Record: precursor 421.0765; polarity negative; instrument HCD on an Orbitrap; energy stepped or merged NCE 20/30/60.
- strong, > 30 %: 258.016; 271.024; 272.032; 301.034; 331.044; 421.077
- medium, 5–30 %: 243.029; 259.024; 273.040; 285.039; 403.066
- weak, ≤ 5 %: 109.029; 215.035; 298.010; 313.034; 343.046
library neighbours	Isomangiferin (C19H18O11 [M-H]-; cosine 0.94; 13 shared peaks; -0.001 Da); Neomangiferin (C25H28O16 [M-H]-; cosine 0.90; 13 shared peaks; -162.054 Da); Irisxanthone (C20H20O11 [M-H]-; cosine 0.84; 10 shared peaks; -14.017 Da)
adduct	[M-H]-
formula	C19H18O11
fragments	331.044 C16H11O8-, 301.034 C15H9O7-, 272.032 C14H8O6-, 271.024 C14H7O6-, 258.016 C13H6O6-
class	1-benzopyrans
np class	Shikimates and Phenylpropanoids > Xanthones > Plant xanthones
name	Mangiferin
smiles	O=c1c2cc(O)c(O)cc2oc2cc(O)c(C3OC(CO)C(O)C(O)C3O)c(O)c12
